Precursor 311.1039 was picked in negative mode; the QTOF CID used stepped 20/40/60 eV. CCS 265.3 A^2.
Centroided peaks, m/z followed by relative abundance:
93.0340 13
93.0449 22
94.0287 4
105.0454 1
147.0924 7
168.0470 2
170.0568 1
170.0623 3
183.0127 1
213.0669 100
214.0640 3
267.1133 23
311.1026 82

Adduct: [M-H]-
Neutral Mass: 312.1110
Precursor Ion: C17H15N2O4-
Fragments: 267.1133 C16H15N2O2-; 213.0669 C12H9N2O2-; 93.0340 C6H5O-
Neutral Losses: CO2 (carbon dioxide) to 267.1133
Formula: C17H16N2O4
Rdbe: 11
Groups: carboxylic acid, amide, benzene ring, pyridine, pyrrolidine
Smiles: O=C(O)C1CCN(C(=O)c2ccccc2Oc2cccnc2)C1
Name: 1-[2-(pyridin-3-yloxy)benzoyl]pyrrolidine-3-carboxylic acid
